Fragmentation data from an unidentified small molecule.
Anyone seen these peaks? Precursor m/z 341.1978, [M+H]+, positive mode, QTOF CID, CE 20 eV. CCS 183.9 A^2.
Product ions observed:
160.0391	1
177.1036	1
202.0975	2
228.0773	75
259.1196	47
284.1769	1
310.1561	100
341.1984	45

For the [M+H]+ case the neutral comes to 341.1978 - 1.0073 = 340.1905 Da.
37 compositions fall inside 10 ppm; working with C19H24N4O2 (+1.8 ppm; RDBE 10).
Diagnostic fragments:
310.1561 C18H20N3O2+, loss of methylamine (CH5N)
259.1196 C13H15N4O2+, loss of C6H10
228.0773 C12H10N3O2+, loss of C7H15N
Bond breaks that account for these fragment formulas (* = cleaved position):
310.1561 *C(=O)c1cccc(NC(=O)c2cnn(C3CCCCC3)c2)c1C
259.1196 *n1cc(C(=O)Nc2cccc(C(=O)NC)c2C)cn1
228.0773 *C(=O)c1cccc(NC(=O)c2cnn(*)c2)c1C
We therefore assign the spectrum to CNC(=O)c1cccc(NC(=O)c2cnn(C3CCCCC3)c2)c1C, a compound of formula C19H24N4O2.
